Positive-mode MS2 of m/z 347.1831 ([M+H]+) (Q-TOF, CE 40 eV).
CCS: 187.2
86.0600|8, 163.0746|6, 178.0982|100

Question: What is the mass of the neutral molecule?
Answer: 346.1753
Question: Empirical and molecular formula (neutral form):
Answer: C16H22N6O3
Question: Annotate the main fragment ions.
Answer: 178.0982 C9H12N3O+; 86.0600 C4H8NO+
Question: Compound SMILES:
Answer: c1(C(C)(C)C)ccc(NC(=O)N2CC(O)CC2c2nc(C)no2)nn1
Question: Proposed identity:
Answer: (2R,4S)-N-(6-tert-butylpyridazin-3-yl)-4-hydroxy-2-(3-methyl-1,2,4-oxadiazol-5-yl)pyrrolidine-1-carboxamide
